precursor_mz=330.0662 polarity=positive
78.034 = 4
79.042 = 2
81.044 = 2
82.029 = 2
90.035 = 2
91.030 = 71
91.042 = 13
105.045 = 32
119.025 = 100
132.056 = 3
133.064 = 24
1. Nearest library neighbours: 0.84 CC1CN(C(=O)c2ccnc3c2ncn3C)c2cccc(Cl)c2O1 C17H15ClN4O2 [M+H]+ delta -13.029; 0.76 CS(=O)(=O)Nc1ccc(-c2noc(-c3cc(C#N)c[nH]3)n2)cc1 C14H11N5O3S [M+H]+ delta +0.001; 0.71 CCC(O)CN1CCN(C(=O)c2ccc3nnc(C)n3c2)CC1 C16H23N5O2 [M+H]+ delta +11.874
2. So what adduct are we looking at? [M+H]+
3. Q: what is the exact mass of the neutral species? 329.0583
4. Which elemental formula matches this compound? C14H11N5O3S
5. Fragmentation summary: 132.056 C7H6N3+, 119.025 C6H3N2O+, 91.042 C6H5N+, 91.030 C5H3N2+
6. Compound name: N-{3-[5-(4-cyano-1H-pyrrol-2-yl)-1,2,4-oxadiazol-3-yl]phenyl}methanesulfonamide
7. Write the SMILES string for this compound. CS(=O)(=O)Nc1cccc(-c2noc(-c3cc(C#N)c[nH]3)n2)c1
8. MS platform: Bruker timsTOF Pro 2
9. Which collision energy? 60 eV
10. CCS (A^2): 183.7
